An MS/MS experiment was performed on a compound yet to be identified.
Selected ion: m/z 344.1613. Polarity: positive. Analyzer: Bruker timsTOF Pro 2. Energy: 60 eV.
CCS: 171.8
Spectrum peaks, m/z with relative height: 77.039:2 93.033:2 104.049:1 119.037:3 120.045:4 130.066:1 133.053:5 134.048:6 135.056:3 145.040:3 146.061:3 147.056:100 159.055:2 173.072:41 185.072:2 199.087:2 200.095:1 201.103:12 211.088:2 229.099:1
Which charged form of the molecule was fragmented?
[M+H]+
What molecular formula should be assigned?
C18H21N3O4
Detected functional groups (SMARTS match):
carboxylic acid; amide; benzene ring; piperidine; pyrrolidine
Proposed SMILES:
O=C(O)C1CCCN1C(=O)C1CCN(c2nc3ccccc3o2)CC1
Name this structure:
1-[1-(1,3-benzoxazol-2-yl)piperidine-4-carbonyl]pyrrolidine-2-carboxylic acid
